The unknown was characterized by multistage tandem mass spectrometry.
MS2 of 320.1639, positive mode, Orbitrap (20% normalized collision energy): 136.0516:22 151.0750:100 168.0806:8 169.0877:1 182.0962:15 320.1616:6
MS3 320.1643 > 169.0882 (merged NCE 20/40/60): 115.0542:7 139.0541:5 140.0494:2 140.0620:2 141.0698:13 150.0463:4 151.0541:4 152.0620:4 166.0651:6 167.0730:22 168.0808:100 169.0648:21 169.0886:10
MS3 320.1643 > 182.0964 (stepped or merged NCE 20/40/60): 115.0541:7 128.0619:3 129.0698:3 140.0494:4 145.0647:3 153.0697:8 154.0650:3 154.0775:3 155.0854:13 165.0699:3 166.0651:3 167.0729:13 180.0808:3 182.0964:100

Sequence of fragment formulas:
C21H22NO2+ -(C9H11O2)-> C12H11N+
C21H22NO2+ -(C8H10O2)-> C13H12N+
{"adduct": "[M+H]+", "formula": "C21H21NO2", "smiles": "COc1cccc(CNc2ccc3c4c(cccc24)CC3)c1OC"}
